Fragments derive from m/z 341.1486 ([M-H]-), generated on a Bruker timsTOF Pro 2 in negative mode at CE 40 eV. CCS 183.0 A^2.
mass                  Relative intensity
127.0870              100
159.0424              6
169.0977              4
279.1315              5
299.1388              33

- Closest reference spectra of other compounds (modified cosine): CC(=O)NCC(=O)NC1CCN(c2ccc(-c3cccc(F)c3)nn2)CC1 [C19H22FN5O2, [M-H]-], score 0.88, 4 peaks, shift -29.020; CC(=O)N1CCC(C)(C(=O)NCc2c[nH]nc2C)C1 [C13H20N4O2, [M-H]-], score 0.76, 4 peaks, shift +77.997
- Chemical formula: C17H21F3N2O2
- Peak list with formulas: 299.1388 C15H18F3N2O-; 279.1315 C15H17F2N2O-; 169.0977 C8H13N2O2-; 159.0424 C8H6F3-; 127.0870 C6H11N2O-
- Which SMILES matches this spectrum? CC(=O)N1CCCC(C(=O)NCc2ccc(C(F)(F)F)cc2C)C1
